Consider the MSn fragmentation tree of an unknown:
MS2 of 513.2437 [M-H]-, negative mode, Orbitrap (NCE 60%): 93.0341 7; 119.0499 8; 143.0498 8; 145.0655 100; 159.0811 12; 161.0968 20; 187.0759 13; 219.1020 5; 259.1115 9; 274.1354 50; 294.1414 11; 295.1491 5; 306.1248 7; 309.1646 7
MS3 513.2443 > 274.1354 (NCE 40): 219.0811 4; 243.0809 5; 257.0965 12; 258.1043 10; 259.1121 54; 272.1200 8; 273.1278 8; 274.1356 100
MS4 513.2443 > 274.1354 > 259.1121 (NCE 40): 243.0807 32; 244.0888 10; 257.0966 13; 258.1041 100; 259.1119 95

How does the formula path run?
C33H34FO4- -(C13H16FO3)-> C20H18O- -(CH3)-> C19H15O-
- Which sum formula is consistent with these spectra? C33H35FO4
- In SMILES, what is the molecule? COc1ccc(F)c(-c2ccc(COc3cccc(C(CC(=O)O)C4CC4)c3)cc2C2=CCCC2(C)C)c1
